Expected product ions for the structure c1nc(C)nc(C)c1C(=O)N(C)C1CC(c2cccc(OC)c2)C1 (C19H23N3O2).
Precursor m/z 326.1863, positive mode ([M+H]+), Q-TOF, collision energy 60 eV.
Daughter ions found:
80.0500;0.56
91.0548;0.74
94.0293;1.00
107.0610;0.58
121.0651;0.47
131.0497;0.57
135.0557;0.65
146.0731;0.46
CCS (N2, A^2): 177.2
